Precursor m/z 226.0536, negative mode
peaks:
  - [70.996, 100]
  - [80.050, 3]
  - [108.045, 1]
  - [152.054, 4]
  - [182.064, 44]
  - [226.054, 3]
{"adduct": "[M-H]-", "candidate_formulas": "C7H11F2NO5 (+1.5 ppm), C10H13NO3S (-3.2 ppm), C8H7F2N5O (-4.4 ppm); 6 CHNOPSFCl formulas within 5 ppm", "formula": "C10H13NO3S", "fragments": "182.064 C9H12NOS-; 152.054 C8H10NS-", "smiles": "Cc1nc(C2CCCOC2)sc1C(=O)O", "instrument": "Orbitrap ID-X, MSn scans merged into one pseudo-MS2", "collision_energy": "stepped or merged NCE 15/20/40/60"}
